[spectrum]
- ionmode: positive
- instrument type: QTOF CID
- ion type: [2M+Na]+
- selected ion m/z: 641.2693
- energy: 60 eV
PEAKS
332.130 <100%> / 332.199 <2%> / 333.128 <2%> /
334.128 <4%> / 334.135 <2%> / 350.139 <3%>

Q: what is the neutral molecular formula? C16H23NO3S. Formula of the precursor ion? C32H46N2NaO6S2+. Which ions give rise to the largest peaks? 332.130 C16H23NNaO3S+.
